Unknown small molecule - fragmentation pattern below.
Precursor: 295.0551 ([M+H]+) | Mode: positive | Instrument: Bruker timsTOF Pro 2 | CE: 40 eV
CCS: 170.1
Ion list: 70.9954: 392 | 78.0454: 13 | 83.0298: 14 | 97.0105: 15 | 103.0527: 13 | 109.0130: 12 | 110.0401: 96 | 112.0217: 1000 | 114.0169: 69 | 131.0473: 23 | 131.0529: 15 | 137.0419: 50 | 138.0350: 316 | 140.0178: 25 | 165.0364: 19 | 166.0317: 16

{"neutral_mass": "294.0474", "formula": "C13H11FN2O3S", "smiles": "Cc1nc(CC(=O)Nc2ccc(C(=O)O)c(F)c2)cs1"}
